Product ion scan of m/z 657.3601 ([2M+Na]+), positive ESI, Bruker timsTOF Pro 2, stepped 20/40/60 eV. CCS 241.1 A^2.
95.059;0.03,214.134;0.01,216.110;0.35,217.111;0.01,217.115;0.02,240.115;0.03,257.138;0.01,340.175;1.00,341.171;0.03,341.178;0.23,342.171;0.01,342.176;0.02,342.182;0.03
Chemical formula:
C16H23N5O2
Assigned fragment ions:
340.175 C16H23N5NaO2+; 216.110 C10H15N3NaO+
Identify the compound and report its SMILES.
Cn1ccnc1CN1CCCC(O)(Cc2nc(C3CC3)no2)C1
Molecule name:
3-[(3-cyclopropyl-1,2,4-oxadiazol-5-yl)methyl]-1-[(1-methyl-1H-imidazol-2-yl)methyl]piperidin-3-ol
